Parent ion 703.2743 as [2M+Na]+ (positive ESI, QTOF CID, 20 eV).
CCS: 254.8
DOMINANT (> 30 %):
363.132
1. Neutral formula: C19H20N2O4
2. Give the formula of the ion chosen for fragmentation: C38H40N4NaO8+
